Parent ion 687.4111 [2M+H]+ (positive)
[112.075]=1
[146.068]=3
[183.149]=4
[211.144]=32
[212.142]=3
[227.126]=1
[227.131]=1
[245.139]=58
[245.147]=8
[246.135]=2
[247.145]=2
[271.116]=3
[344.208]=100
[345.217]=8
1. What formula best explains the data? C18H25N5O2
2. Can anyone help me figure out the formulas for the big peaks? 344.208 C18H26N5O2+, 245.139 C13H17N4O+, 211.144 C11H19N2O2+, 183.149 C10H19N2O+
3. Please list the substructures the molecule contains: amide, urea, benzene ring, piperidine, imidazole
4. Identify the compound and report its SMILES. CC(C)CNC(=O)N1CCCC(C(=O)Nc2cccc3[nH]cnc23)C1
5. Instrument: Bruker timsTOF Pro 2
6. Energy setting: 40 eV
7. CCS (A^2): 267.7
